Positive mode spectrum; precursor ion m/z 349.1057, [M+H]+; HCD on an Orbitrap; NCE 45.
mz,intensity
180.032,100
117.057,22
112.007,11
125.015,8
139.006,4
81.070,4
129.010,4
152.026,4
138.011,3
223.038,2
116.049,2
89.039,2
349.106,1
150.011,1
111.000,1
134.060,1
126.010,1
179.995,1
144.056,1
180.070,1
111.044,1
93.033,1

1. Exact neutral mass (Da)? 348.0989
2. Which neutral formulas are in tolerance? C16H16F4O4 (-0.1 ppm), C12H21ClF3N2O2P (+0.9 ppm), C16H17ClN4O3 (-1.4 ppm), C9H13F5N6O3 (+4.3 ppm); 55 CHNOPSFCl formulas within 5 ppm
3. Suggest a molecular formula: C16H17ClN4O3
4. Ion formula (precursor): C16H18ClN4O3+
5. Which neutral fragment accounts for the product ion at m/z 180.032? C8H11NO3
6. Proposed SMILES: O=C(NC1CCC(C(=O)O)CC1)c1cnnn1-c1ccccc1Cl
